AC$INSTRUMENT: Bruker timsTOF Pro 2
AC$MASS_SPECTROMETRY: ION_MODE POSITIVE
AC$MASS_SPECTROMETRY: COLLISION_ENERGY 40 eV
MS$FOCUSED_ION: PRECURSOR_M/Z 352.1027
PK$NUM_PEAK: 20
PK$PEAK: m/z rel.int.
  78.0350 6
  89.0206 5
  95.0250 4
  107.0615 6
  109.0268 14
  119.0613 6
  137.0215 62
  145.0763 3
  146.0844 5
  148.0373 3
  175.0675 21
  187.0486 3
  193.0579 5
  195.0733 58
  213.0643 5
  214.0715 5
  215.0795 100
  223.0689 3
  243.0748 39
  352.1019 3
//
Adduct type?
[M+H]+
Empirical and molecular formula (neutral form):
C15H12F3N5O2
Any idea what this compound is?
2-{3-[3-(1,3-oxazol-4-yl)-1,2,4-oxadiazol-5-yl]-3-(trifluoromethyl)pyrrolidin-1-yl}pyridine
Annotated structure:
c1ocnc1-c1noc(C2(C(F)(F)F)CCN(c3ccccn3)C2)n1
